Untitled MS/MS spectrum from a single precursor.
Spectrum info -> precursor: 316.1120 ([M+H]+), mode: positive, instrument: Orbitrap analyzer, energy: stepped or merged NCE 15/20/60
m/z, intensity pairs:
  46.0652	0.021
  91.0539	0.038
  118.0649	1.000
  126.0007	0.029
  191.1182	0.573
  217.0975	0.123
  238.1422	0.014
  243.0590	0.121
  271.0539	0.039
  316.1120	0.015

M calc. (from [M+H]+): 316.1120 - 1.0073 = 315.1047 Da
Mass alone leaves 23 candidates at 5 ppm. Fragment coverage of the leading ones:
C13H18FN3O3S -1.8 ppm, 91%
C16H17N3O2S +1.8 ppm, 97%
C15H19ClFNO3 +3.1 ppm, 60%
C14H19FNO4P +3.7 ppm, 60%
C11H18ClN7S +4.5 ppm, 58%
Going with C16H17N3O2S here - most fragments fit it, +1.8 ppm off, RDBE 10.
Fragment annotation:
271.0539 C14H11N2O2S+, loss of dimethylamine or ethylamine (C2H7N)
243.0590 C13H11N2OS+, loss of C3H7NO
217.0975 C12H13N2O2+, loss of C4H5NS
191.1182 C11H15N2O+, loss of C5H3NOS
118.0649 C8H8N+, loss of C8H10N2O2S
91.0539 C7H7+, loss of C9H11N3O2S; benzyl/tropylium
Fragmentation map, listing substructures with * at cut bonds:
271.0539 *C(=O)C1Cc2ccccc2N1C(=O)Nc1cccs1
243.0590 *C1Cc2ccccc2N1C(=O)Nc1cccs1
217.0975 *C(=O)N1c2ccccc2CC1C(=O)NCC
191.1182 *N1c2ccccc2CC1C(=O)NCC
Best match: CCNC(=O)C1Cc2ccccc2N1C(=O)Nc1cccs1 [C16H17N3O2S]
